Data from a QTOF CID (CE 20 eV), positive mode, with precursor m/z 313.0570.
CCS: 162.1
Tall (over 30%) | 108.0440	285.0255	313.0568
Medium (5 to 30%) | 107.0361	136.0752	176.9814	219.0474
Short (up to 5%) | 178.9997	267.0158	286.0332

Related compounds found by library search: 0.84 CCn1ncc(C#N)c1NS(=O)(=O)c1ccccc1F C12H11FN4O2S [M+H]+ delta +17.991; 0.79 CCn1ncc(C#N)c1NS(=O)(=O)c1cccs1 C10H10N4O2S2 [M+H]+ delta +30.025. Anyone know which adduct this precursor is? [M+H]+. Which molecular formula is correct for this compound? C12H10F2N4O2S. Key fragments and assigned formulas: 285.0255 C10H7F2N4O2S+, 267.0158 C10H5F2N4OS+, 176.9814 C6H3F2O2S+. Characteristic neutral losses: C2H4 (ethylene) to 285.0255. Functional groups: nitrile, sulfonamide, benzene ring, pyrazole, aryl fluoride. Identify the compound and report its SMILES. CCn1ncc(C#N)c1NS(=O)(=O)c1c(F)cccc1F.
